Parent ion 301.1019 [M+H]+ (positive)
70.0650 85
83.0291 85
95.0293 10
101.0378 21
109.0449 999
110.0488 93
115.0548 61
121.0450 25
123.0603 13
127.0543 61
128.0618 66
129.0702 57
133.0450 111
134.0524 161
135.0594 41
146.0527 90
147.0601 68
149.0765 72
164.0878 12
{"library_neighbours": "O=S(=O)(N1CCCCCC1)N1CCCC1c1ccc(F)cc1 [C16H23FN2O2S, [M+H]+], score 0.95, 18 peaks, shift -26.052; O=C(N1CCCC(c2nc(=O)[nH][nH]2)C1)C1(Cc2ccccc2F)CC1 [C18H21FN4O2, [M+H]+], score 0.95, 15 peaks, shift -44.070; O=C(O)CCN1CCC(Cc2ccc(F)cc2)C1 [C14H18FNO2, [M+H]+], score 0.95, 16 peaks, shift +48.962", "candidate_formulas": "C13H17FN2O3S (+0.8 ppm), C8H21ClN6S2 (-3.8 ppm), C11H14F2N6S (-7.5 ppm); 50 CHNOPSFCl formulas within 10 ppm", "formula": "C13H17FN2O3S", "smiles": "c1ccc(F)cc1C1CCCN1C(=O)CS(=O)(=O)NC", "instrument": "Bruker timsTOF Pro 2", "collision_energy": "60 eV", "ccs": "162.5"}
